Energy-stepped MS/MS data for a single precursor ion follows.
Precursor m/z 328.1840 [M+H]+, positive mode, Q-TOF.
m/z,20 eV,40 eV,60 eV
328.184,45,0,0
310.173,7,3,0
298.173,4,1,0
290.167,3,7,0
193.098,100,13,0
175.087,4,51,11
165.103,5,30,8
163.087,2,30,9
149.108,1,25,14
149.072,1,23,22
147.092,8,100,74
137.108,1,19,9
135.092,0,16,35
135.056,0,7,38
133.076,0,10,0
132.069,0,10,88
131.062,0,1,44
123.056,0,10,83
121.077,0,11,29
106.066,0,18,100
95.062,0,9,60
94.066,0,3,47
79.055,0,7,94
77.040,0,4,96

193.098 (C10H13N2O2+) is most intense at low collision energy but is overtaken by 106.066 (C7H8N+) at high collision energy.
Q: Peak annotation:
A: 193.098 C10H13N2O2+, 135.056 C7H7N2O+, 132.069 C8H8N2+, 121.077 C7H9N2+, 106.066 C7H8N+
Q: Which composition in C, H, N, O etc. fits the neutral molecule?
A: C16H23F2N3O2
Q: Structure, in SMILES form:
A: Cn1cc(C(=O)NCC2CCC(F)(F)C2)c(C2CCOCC2)n1
